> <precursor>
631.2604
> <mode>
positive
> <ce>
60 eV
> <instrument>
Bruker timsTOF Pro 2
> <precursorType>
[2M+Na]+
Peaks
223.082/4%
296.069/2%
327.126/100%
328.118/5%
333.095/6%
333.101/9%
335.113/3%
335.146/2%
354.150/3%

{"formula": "C15H20N4OS", "fragments": "327.126 C15H20N4NaOS+"}
